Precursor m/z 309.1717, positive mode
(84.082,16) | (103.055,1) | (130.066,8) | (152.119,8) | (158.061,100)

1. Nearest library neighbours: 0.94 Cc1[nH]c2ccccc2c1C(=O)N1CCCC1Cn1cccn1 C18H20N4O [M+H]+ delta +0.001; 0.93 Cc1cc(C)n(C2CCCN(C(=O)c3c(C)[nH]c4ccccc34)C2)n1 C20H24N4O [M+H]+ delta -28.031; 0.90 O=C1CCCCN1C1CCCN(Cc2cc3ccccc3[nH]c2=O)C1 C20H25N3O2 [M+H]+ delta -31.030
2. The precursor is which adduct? [M+H]+
3. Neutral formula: C18H20N4O
4. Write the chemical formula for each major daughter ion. 158.061 C10H8NO+; 152.119 C8H14N3+; 130.066 C9H8N+; 84.082 C5H10N+
5. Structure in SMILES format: Cc1[nH]c2ccccc2c1C(=O)N1CCCC(n2cccn2)C1
6. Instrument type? Bruker timsTOF Pro 2
7. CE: 40 eV
8. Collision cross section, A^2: 168.4
